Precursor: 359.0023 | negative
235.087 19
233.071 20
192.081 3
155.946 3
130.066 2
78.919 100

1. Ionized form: [M-H]-
2. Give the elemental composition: C16H13BrN2O3
3. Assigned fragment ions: 235.087 C15H11N2O-; 233.071 C15H9N2O-; 78.919 Br-
4. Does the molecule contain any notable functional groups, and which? carboxylic acid; amide; benzene ring; pyridine; aryl bromide
5. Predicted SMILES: O=C(O)C1Cc2ccccc2CN1C(=O)c1cncc(Br)c1
6. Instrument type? Bruker timsTOF Pro 2
7. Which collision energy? 40 eV
8. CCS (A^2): 175.9
